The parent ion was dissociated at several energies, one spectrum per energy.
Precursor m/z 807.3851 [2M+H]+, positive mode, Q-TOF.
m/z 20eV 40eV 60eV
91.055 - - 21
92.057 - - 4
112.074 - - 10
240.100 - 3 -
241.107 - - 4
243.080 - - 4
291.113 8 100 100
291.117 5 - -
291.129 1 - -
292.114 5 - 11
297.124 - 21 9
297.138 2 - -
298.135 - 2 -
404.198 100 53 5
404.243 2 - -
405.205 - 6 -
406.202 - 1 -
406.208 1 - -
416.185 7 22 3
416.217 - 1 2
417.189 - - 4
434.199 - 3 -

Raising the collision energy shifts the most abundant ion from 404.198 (C24H26N3O3+) to 291.113 (C18H15N2O2+).
What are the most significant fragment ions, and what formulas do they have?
404.198 C24H26N3O3+; 297.124 C17H17N2O3+; 291.113 C18H15N2O2+; 91.055 C7H7+
Provide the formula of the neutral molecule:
C24H25N3O3
SMILES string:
CN(CC1CC1)C(=O)C12CCC(=O)N1c1ccccc1C(=O)N2Cc1ccccc1
Structure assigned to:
4-benzyl-N-(cyclopropylmethyl)-N-methyl-1,5-dioxo-1H,2H,3H,3aH,4H,5H-pyrrolo[1,2-a]quinazoline-3a-carboxamide
